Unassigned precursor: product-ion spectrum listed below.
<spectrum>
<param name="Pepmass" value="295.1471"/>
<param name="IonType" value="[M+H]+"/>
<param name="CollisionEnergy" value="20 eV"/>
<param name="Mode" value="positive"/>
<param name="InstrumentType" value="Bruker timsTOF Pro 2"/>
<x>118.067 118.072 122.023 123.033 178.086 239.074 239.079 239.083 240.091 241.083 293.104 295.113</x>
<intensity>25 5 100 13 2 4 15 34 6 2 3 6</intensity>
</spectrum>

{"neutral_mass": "294.1402", "formula": "C15H22N2O2S", "rdbe": "6", "groups": "amide, thioether, pyridine", "smiles": "CC(C)(C)Oc1ccc(C(=O)N2CCCSCC2)cn1"}
